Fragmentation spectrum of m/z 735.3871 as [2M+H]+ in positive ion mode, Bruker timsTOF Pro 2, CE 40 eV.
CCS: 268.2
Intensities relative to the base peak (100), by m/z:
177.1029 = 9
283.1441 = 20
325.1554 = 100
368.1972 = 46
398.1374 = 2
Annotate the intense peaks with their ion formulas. 368.1972 C21H26N3O3+; 325.1554 C19H21N2O3+; 283.1441 C17H19N2O2+
Give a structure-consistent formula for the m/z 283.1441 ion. C17H19N2O2+
What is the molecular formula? C21H25N3O3
What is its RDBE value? 11
Identify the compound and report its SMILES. COc1cccc(CC(=O)N2CCc3ccc(NC(=O)CC(C)N)cc32)c1
